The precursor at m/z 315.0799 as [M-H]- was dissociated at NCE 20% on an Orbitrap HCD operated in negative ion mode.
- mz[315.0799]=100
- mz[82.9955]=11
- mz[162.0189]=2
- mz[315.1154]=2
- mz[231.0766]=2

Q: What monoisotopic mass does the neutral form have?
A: 316.0882
Q: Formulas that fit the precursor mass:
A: C9H13FN8O2S (+1.8 ppm), C8H15ClF2N6O3 (+3.0 ppm), C16H16N2O3S (-3.1 ppm); 32 CHNOPSFCl formulas within 5 ppm
Q: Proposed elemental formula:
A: C16H16N2O3S
Q: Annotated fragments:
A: 82.9955 C4H3S-
Q: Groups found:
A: amide, benzene ring, morpholine, thiophene
Q: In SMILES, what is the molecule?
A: O=C(Nc1ccc(C(=O)N2CCOCC2)cc1)c1cccs1
